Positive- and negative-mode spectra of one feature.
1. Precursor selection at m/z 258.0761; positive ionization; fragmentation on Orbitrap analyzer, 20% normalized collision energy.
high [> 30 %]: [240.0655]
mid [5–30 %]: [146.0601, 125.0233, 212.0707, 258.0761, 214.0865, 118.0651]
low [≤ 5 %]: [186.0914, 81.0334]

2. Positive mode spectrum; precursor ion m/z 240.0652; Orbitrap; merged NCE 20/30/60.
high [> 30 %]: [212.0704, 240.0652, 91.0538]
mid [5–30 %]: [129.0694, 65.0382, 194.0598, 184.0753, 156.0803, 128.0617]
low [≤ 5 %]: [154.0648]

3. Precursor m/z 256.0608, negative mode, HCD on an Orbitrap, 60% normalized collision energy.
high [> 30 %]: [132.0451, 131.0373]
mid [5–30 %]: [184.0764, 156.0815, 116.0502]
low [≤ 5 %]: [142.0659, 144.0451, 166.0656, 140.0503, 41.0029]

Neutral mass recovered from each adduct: 257.0688 from 258.0761 as [M+H]+, 257.0685 from 240.0652 as [M+H-H2O]+, 257.0681 from 256.0608 as [M-H]-.
Formula	C14H11NO4
Fragments	from the [M-H]- precursor, 184.0764 C12H10NO-; 156.0815 C11H10N-; 132.0451 C8H6NO-; 131.0373 C8H5NO-; 116.0502 C8H6N-
Smiles	O=C(O)c1occc1CN1C(=O)Cc2ccccc21
